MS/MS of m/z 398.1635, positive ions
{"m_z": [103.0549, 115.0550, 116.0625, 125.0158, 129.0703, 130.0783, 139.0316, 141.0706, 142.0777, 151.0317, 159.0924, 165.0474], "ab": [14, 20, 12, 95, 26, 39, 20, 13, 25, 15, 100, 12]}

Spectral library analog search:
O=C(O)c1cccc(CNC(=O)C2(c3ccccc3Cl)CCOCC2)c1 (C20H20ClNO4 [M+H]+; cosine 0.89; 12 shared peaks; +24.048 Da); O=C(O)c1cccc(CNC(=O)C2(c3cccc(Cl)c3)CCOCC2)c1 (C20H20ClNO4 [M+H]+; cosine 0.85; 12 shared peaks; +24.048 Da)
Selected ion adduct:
[M+H]+
Elemental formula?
C22H24ClN3O2
MS2 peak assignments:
159.0924 C10H11N2+, 142.0777 C11H10+, 130.0783 C10H10+, 129.0703 C10H9+, 125.0158 C7H6Cl+
Hallmark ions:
125.0158 = chlorobenzyl
Resolved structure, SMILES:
Cc1ccc2c(c1)nc(CNC(=O)C1(c3ccccc3Cl)CCOCC1)n2C
Instrument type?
Bruker timsTOF Pro 2
CE:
60 eV
CCS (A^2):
193.2
